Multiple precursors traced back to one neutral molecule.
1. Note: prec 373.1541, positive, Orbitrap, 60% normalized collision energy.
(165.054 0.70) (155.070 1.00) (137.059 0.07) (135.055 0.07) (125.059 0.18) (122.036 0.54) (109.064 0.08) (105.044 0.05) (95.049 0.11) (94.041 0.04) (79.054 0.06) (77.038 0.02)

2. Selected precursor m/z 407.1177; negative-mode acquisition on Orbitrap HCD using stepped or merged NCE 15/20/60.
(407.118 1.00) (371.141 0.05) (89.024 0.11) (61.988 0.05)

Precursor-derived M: 372.1468 from 373.1541 as [M+H]+, 372.1483 from 407.1177 as [M+Cl]-.
FORMULA	C20H21FN2O4
FRAGMENTS	from the [M+Cl]- precursor, 371.141 C20H20FN2O4-
SMILES	COc1cc(OC)cc(C(=O)NCC2CC(=O)N(c3ccc(F)cc3)C2)c1
